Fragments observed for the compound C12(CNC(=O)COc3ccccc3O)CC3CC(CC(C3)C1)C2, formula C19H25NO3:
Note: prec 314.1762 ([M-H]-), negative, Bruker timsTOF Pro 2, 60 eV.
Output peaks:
m/z (Th)	Relative intensity	assignment
81.0353	0.059	C5H5O-
93.0344	0.042	C6H5O-
95.0500	0.025	C6H7O-
108.0221	1.000	C6H4O2-
109.0295	0.492	C6H5O2-
121.0298	0.047	C7H5O2-
122.0378	0.092	C7H6O2-
123.0462	0.138	C7H7O2-
149.0253	0.076	C8H5O3-
CCS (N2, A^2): 178.0
